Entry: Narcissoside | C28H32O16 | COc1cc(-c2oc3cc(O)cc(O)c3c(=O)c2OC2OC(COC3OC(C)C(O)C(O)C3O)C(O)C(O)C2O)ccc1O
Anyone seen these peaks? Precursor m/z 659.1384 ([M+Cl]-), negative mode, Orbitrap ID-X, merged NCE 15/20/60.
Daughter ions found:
```text
243.0285 | 24%;
255.0293 | 19%;
257.0437 | 8%;
271.0237 | 44%;
272.0318 | 8%;
285.0392 | 10%;
299.0183 | 75%;
300.0263 | 62%;
314.0415 | 23%;
315.0498 | 29%;
623.1594 | 100%
```
